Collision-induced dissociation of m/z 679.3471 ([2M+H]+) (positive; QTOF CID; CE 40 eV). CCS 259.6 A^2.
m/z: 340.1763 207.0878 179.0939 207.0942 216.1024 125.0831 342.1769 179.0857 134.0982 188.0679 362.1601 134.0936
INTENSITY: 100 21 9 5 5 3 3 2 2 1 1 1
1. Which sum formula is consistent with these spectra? C18H21N5O2
2. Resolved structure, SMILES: CCc1cccc(N2CC(C(=O)N3CCCn4ncnc43)CC2=O)c1
3. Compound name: 1-(3-ethylphenyl)-4-{4H,5H,6H,7H-[1,2,4]triazolo[1,5-a]pyrimidine-4-carbonyl}pyrrolidin-2-one
